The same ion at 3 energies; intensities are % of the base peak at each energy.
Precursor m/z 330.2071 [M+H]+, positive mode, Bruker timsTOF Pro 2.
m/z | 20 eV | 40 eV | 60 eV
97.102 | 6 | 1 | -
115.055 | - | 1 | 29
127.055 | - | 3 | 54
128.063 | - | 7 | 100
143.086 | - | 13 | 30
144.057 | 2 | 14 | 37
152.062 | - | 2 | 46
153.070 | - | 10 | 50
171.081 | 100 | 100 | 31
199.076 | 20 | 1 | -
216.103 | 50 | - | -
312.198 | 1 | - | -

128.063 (C10H8+) becomes the base peak at high energy, while 171.081 (C12H11O+) holds that role at low energy.
{"fragments": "216.103 C13H14NO2+; 199.076 C13H11O2+; 171.081 C12H11O+; 153.070 C12H9+; 152.062 C12H8+; 144.057 C10H8O+; 143.086 C11H11+; 128.063 C10H8+", "formula": "C20H27NO3", "smiles": "CCC(CC)(CCO)NC(=O)C(C)Oc1cccc2ccccc12"}
